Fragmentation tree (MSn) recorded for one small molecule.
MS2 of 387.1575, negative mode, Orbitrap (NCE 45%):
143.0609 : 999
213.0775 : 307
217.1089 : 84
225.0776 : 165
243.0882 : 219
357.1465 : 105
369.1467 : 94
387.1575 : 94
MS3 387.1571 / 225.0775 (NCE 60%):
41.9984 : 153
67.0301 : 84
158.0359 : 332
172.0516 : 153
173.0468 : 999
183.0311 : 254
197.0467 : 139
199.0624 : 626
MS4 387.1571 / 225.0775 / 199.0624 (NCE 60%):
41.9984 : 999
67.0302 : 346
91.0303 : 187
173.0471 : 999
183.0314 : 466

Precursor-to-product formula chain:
C21H19N6O2-, minus C9H10N2O gives C12H9N4O-, minus C2H2 gives C10H7N4O-
- Determine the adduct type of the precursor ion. [M-H]-
- Chemical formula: C21H20N6O2
- Elucidated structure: O=C(Nc1ccc2nc(N3CCOCC3)[nH]c2c1)c1cn[nH]c1-c1ccccc1
